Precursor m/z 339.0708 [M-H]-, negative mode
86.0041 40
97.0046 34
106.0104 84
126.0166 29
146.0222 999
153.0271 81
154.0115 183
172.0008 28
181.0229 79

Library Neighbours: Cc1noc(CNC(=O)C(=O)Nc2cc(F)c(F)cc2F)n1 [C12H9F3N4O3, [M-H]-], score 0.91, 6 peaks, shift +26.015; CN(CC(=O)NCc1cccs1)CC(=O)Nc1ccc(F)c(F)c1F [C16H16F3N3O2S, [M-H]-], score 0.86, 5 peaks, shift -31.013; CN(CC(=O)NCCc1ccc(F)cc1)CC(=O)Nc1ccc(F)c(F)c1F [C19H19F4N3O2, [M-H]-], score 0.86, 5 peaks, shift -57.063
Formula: C14H11F3N4O3
Fragments: 154.0115 C7H2F2NO-; 153.0271 C7H3F2N2-; 146.0222 C6H3F3N-
Smiles: O=C(NCc1nc(C2CC2)no1)C(=O)Nc1ccc(F)c(F)c1F
Instrument: Bruker timsTOF Pro 2
Collision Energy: 40 eV
Ccs: 179.5
